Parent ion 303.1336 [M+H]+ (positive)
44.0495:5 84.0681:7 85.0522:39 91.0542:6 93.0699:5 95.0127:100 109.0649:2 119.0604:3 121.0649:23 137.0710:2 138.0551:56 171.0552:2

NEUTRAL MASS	302.1267
CANDIDATE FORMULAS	C16H18N2O4 (-1.1 ppm), C16H24ClFS (-2.7 ppm), C10H24Cl2N4O2 (-4.3 ppm); 19 CHNOPSFCl formulas within 5 ppm
FORMULA	C16H18N2O4
SMILES	Cc1ccc(OCC(=O)NCCNC(=O)c2ccco2)cc1
NAME	N-(2-{[2-(4-methylphenoxy)acetyl]amino}ethyl)-2-furamide
INSTRUMENT	Orbitrap ID-X
COLLISION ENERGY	NCE 60
